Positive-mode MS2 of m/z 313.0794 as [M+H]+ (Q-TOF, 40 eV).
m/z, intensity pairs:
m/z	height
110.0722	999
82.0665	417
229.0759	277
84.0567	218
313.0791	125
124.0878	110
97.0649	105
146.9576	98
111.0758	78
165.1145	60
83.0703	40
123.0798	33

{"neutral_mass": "312.0715", "precursor_ion": "C12H17N4O2S2+", "fragments": "229.0759 C8H13N4O2S+, 124.0878 C6H10N3+, 110.0722 C5H8N3+, 84.0567 C3H6N3+, 82.0665 C5H8N+", "formula": "C12H16N4O2S2", "rdbe": "7", "groups": "sulfonamide, piperidine, thiophene", "smiles": "s1cccc1S(=O)(=O)N1CCC(c2nncn2C)CC1"}
